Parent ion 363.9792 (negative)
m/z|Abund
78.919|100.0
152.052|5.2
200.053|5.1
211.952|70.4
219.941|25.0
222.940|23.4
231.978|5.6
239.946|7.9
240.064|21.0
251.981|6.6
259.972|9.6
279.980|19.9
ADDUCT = [M-H]-
FORMULA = C13H11BrF3NO3
GROUPS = carboxylic acid, amide, benzene ring, trifluoromethyl, aryl bromide
NAME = 1-({[4-bromo-2-(trifluoromethyl)phenyl]methyl}carbamoyl)cyclopropane-1-carboxylic acid
SMILES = O=C(O)C1(C(=O)NCc2ccc(Br)cc2C(F)(F)F)CC1
INSTRUMENT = Bruker timsTOF Pro 2
COLLISION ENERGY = 40 eV
CCS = 172.4
